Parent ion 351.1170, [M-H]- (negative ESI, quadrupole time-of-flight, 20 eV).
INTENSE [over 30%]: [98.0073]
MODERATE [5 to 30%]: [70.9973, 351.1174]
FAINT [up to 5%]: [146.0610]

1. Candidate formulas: C20H20N2O2S (-0.8 ppm), C18H22FO4P (+0.9 ppm), C20H17F5 (-2.2 ppm), C15H23F3N2S2 (-3.4 ppm), C8H23F2N6O3PS (-4.3 ppm); 90 CHNOPSFCl formulas within 10 ppm
2. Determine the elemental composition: C20H20N2O2S
3. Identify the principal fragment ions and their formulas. 98.0073 C4H4NS-
4. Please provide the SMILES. c1(CCNC(=O)c2scnc2C)ccc(OCc2ccccc2)cc1
